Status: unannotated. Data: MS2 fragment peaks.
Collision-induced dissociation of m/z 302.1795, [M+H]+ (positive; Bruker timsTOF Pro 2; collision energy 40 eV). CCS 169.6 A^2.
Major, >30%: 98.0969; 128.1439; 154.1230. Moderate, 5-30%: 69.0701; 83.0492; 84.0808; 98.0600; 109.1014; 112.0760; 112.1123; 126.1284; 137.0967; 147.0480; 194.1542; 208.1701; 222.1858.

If [M+H]+ is correct, the neutral compound is 302.1795 - 1.0073 = 301.1722 Da.
12 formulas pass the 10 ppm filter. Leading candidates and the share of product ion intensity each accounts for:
C10H22F3N5O2 -1.1 ppm, 61%
C13H21F2N5O +2.7 ppm, 95%
C15H27NO3S +3.5 ppm, 100%
C8H24FN7O2S +8.6 ppm, 63%
C12H23N5O4 -9.2 ppm, 88%
Note: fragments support C15H27NO3S best. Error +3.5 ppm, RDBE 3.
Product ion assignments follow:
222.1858 C14H24NO+, loss of CH4O2S
154.1230 C9H16NO+, loss of C6H12O2S
147.0480 C6H11O2S+, loss of C9H17NO
128.1439 C8H18N+, loss of C7H10O3S
126.1284 C8H16N+, loss of C7H12O3S
112.1123 C7H14N+, loss of C8H14O3S
109.1014 C8H13+, loss of C7H15NO3S
98.0969 C6H12N+, loss of C9H16O3S
84.0808 C5H10N+, loss of C10H18O3S
Annotation: CCC1CCCN(C(=O)CC2(CS(C)(=O)=O)CC2)CC1, C15H27NO3S
